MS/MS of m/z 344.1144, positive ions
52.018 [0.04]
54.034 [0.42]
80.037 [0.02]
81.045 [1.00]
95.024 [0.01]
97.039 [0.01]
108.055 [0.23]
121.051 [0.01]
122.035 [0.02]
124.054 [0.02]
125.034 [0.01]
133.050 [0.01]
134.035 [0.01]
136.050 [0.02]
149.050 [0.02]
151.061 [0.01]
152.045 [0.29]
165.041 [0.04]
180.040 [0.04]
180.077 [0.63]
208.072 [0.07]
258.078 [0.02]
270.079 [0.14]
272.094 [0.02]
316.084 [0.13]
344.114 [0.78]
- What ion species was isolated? [M+H]+
- What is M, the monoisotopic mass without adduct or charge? 343.1081
- Which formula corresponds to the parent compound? C16H14FN5O3
- Key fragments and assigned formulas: 180.077 C8H10N3O2+; 152.045 C6H6N3O2+; 108.055 C5H6N3+; 81.045 C4H5N2+; 54.034 C3H4N+
- Propose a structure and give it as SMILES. CCOC(=O)CNc1ncncc1-c1nc(-c2ccccc2F)no1
- Which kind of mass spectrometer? Orbitrap ID-X, MSn scans merged into one pseudo-MS2
- Which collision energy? NCE 20/30/40/60 merged
